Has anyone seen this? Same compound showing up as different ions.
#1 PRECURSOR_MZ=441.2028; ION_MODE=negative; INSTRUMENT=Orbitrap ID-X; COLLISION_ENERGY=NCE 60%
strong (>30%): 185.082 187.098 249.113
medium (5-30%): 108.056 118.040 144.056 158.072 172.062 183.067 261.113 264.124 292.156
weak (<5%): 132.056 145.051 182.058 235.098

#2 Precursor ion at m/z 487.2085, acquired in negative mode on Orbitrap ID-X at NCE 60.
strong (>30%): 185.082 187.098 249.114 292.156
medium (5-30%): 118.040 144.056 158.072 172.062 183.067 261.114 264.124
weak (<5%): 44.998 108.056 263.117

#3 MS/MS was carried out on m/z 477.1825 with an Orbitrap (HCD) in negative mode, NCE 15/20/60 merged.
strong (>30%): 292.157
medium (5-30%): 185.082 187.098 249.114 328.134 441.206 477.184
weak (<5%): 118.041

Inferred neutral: 442.2101 from 441.2028 as [M-H]-, 442.2103 from 487.2085 as [M+HCOO]-, 442.2131 from 477.1825 as [M+Cl]-
Composition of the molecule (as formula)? C25H26N6O2. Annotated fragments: from the [M-H]- precursor, 292.156 C17H18N5-; 249.113 C15H13N4-; 187.098 C10H11N4-; 185.082 C10H9N4-; 118.040 C6H4N3-. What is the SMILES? c1(CNC2=Nc3ncccc3NC23CCN(C(=O)Nc2ccc(OC)cc2)C3)ccccc1.
